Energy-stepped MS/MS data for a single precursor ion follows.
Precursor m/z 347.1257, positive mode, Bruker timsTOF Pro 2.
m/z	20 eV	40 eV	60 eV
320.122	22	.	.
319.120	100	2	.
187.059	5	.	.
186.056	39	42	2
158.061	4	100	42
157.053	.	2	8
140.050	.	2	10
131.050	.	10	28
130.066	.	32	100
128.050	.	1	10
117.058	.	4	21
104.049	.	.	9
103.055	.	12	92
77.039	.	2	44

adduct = [M+H]+
fragments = 186.056 C11H8NO2+; 158.061 C10H8NO+; 140.050 C10H6N+; 130.066 C9H8N+; 117.058 C8H7N+; 77.039 C6H5+
formula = C18H14N6O2
smiles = Cc1nc(-c2ccco2)ccc1C(=O)Nc1cccc(-n2cnnn2)c1
